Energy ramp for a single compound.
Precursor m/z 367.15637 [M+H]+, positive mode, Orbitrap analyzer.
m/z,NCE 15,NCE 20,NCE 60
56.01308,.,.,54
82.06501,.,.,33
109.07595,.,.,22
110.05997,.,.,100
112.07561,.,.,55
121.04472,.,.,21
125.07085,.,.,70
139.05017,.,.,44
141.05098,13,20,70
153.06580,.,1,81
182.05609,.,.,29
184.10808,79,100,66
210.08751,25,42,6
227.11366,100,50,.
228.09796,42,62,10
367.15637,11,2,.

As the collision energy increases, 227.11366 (C9H15N4O3+) gives way to 110.05997 (C6H8NO+) as the dominant ion.
{"fragments": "227.11366 C9H15N4O3+, 210.08751 C9H12N3O3+, 184.10808 C8H14N3O2+, 182.05609 C7H8N3O3+, 153.06580 C7H9N2O2+, 141.05098 C8H7F2+, 139.05017 C6H7N2O2+, 125.07085 C6H9N2O+", "formula": "C17H20F2N4O3", "smiles": "CC(NC(=O)N1CCC2(CC1)NC(=O)N(C)C2=O)c1cccc(F)c1F"}
